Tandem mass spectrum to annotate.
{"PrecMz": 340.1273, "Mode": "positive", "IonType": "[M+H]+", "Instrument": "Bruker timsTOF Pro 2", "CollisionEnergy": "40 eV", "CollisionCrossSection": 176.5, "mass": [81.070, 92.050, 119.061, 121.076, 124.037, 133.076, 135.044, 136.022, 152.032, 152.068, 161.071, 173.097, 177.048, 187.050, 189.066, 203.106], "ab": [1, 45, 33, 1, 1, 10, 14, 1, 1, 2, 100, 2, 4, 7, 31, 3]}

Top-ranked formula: C16H16F3N3O2
Canonical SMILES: Cc1ccc2ncc(C(=O)N(CC(F)(F)F)C3CCC3)c(=O)n2c1
